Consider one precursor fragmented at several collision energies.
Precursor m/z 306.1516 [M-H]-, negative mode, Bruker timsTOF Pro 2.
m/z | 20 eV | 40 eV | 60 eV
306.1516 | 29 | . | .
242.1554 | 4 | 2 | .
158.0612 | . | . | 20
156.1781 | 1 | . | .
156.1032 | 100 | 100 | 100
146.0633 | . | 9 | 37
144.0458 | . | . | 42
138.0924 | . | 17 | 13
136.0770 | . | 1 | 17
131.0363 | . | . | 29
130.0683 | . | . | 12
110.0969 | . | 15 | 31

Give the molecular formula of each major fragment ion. 158.0612 C10H8NO-, 156.1032 C8H14NO2-, 144.0458 C9H6NO-, 138.0924 C8H12NO-, 136.0770 C8H10NO-, 131.0363 C8H5NO-, 110.0969 C7H12N-
Formula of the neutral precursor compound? C17H22FNO3
Molecular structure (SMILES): CC(C(=O)N1CCCCC1CCC(=O)O)c1ccccc1F
State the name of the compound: 3-{1-[2-(2-fluorophenyl)propanoyl]piperidin-2-yl}propanoic acid
